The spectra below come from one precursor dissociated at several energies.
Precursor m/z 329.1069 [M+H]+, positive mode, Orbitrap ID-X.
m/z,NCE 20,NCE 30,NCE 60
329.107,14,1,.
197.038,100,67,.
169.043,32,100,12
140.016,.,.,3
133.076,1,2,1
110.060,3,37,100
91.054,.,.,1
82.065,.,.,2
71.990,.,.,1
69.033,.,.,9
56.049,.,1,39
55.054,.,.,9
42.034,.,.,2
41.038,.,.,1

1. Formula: C16H16N4O2S
2. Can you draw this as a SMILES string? Cc1ccc(-c2noc(CSc3nc(=O)c(C)c(C)[nH]3)n2)cc1
